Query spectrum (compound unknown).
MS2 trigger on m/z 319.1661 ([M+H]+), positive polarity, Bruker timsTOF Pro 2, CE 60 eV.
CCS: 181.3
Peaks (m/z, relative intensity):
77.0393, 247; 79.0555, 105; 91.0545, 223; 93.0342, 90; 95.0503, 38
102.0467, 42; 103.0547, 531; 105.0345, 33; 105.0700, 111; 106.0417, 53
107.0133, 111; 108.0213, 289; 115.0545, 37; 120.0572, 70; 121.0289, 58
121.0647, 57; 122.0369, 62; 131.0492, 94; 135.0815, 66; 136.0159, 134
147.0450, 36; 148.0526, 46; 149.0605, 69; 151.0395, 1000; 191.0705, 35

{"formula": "C17H22N2O4", "groups": "amide, lactam, methoxy, benzene ring", "smiles": "COc1cc(OC2CC2)ccc1C(=O)NC1CCC(=O)NC1C", "name": "4-cyclopropoxy-2-methoxy-N-(2-methyl-6-oxopiperidin-3-yl)benzamide"}
